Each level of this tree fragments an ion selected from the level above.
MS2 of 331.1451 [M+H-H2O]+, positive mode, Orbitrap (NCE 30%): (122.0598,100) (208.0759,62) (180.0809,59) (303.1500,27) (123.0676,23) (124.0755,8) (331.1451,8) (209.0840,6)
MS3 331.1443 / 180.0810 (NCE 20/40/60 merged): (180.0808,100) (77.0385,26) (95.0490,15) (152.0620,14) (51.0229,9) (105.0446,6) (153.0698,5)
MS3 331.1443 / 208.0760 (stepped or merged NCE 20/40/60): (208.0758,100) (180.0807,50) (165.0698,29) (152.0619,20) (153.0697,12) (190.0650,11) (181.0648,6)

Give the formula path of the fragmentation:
C21H19N2O2+, minus C8H9NO2 gives C13H10N+
C21H19N2O2+, minus C7H9NO gives C14H10NO+
FORMULA: C21H20N2O3
SMILES: CC(=NNC(=O)C(O)(c1ccccc1)c1ccccc1)c1ccc(C)o1
